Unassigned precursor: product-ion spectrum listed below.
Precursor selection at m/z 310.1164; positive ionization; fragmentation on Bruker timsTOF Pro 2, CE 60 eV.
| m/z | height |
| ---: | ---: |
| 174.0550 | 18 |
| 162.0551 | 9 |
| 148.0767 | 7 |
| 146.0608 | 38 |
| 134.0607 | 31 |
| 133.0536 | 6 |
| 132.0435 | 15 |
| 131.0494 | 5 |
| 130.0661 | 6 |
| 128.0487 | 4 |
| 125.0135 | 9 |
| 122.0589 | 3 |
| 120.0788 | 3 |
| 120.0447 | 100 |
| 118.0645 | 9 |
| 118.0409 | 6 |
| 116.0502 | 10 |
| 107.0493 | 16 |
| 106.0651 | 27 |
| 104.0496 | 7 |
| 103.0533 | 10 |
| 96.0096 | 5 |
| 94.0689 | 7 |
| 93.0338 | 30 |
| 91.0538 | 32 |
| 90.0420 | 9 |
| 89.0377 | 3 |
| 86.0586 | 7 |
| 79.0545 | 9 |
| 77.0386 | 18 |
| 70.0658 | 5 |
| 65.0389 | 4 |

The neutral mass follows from [M+Na]+ as 310.1164 - 22.9892 = 287.1272 Da.
My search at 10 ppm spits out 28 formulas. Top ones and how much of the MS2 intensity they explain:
C15H17N3O3 +0.7 ppm, 97%
C8H17N9OS -1.7 ppm, 97%
C9H18N7O2P +4.2 ppm, 98%
C8H14FN9O2 +6.0 ppm, 98%
Rather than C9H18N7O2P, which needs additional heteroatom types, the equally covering C15H17N3O3 is selected (+0.7 ppm, RDBE 9).
Explained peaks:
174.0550 C10H8NO2+, loss of C5H9N2NaO
146.0608 C9H8NO+, loss of C6H9N2NaO2
134.0607 C8H8NO+, loss of C7H9N2NaO2
120.0447 C7H6NO+, loss of C8H11N2NaO2
107.0493 C7H7O+, loss of C8H10N3NaO2
106.0651 C7H8N+, loss of C8H9N2NaO3
93.0338 C6H5O+, loss of C9H12N3NaO2
91.0538 C7H7+, loss of C8H10N3NaO3
77.0386 C6H5+, loss of C9H12N3NaO3; phenyl
Each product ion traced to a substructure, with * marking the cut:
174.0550 *CN1CC(C(*)=O)Oc2ccccc21
146.0608 *CN1CC(*)Oc2ccccc21
134.0607 *C1CN(*)c2ccccc2O1
93.0338 *Oc1ccccc1*
So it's C(=O)(NC)C1CN(Cc2cc(C)on2)c2ccccc2O1, which fits C15H17N3O3.
